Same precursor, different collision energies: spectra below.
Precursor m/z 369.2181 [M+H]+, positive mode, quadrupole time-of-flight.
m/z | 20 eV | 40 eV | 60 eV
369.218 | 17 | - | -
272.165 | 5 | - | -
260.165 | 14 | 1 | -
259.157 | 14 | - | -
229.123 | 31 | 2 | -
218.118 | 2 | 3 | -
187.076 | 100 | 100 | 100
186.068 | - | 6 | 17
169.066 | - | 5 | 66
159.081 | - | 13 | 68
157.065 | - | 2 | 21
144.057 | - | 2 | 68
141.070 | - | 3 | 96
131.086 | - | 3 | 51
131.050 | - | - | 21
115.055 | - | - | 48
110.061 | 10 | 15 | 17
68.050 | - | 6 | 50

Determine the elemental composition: C22H28N2O3. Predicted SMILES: Cc1noc(C)c1CN(C)C(=O)C1CC12CCOc1ccc(C(C)C)cc12.
